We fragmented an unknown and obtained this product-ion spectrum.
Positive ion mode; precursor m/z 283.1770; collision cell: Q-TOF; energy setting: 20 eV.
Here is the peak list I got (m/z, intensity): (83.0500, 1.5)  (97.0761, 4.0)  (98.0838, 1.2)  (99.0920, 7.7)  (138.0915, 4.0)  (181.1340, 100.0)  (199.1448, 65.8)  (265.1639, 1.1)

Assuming [M+H]+, subtracting the adduct gives 283.1770 - 1.0073 = 282.1697 Da for the neutral.
10 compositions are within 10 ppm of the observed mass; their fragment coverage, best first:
C13H22N4O3 +1.9 ppm, 100%
C11H19FN8 -6.9 ppm, 63%
C13H22F4N2 -7.8 ppm, 7%
For C13H22N4O3, m/z 199.1448 corresponds to C10H19N2O2+; C11H19FN8 offers no such fragment.
Top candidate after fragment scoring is C13H22N4O3 at +1.9 ppm with RDBE 5.
Diagnostic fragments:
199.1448 C10H19N2O2+, loss of C3H4N2O
181.1340 C10H17N2O+, loss of C3H6N2O2
138.0915 C8H12NO+, loss of C5H11N3O2
99.0920 C5H11N2+, loss of C8H12N2O3
97.0761 C5H9N2+, loss of C8H14N2O3
The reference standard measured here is 3-hydroxy-3-methyl-1-[4-methyl-3-(3-methyl-1,2,4-oxadiazol-5-yl)piperazin-1-yl]butan-1-one, C13H22N4O3, Cc1noc(C2CN(C(=O)CC(C)(C)O)CCN2C)n1.
Be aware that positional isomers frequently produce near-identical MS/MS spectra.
